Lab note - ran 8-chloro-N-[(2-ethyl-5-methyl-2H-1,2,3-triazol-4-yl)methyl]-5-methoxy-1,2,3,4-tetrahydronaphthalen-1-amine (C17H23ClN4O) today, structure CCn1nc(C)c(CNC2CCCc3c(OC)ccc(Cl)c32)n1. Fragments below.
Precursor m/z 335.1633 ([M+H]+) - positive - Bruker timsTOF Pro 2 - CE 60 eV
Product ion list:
Peak m/z	Intensity [%]	Ion
115.056	18	C9H7+
117.071	34	C9H9+
124.088	15	C6H10N3+
129.071	18	C10H9+
144.058	17
145.066	100	C10H9O+
159.082	34	C11H11O+
160.089	81
CCS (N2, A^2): 180.6
